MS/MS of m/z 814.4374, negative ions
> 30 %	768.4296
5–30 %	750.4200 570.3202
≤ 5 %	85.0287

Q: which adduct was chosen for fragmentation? [M+HCOO]-. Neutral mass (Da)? 769.4401. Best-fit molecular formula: C43H63NO11. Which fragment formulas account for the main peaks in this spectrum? 768.4296 C43H62NO11-; 750.4200 C43H60NO10-; 570.3202 C36H44NO5-. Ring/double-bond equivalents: 13. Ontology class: Milbemycins. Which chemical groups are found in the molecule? lactone, alcohol, methoxy. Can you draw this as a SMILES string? COC1CC(OC2C(C)=CCC3CC(CC4(CCC(C)C(C5CCCCC5)O4)O3)OC(=O)C3C=C(C)C(=NO)C4OCC(=CC=CC2C)C34O)OC(C)C1O. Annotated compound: selamectin. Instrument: Orbitrap ID-X. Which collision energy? NCE 15.
